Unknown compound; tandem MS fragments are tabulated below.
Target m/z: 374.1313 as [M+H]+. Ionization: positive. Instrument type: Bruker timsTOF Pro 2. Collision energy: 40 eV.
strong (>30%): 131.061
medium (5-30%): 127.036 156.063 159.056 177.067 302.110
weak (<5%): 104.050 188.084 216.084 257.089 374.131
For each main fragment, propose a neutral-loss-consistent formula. 302.110 C16H14F2N3O+; 216.084 C10H12F2NO2+; 156.063 C8H8F2N+; 127.036 C7H5F2+
Loss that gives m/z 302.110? C3H4O2
Which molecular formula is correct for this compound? C19H17F2N3O3
Functional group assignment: carboxylic acid; amide; benzene ring; pyridine; aryl fluoride
Translate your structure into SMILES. O=C(O)CCN(Cc1cccc(F)c1F)C(=O)Cc1c[nH]c2ncccc12
